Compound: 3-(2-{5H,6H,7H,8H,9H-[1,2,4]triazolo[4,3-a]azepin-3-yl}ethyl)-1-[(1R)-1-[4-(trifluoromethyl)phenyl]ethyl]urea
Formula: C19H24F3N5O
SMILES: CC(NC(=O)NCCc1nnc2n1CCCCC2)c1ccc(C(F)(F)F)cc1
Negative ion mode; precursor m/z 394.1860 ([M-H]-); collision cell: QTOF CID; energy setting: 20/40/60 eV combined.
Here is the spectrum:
Major (over 30%): [231.076 [C10H10F3N2O-]]
Moderate (5 to 30%): [145.029; 231.079; 394.189 [C19H23F3N5O-]; 145.023]
CCS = 191.6
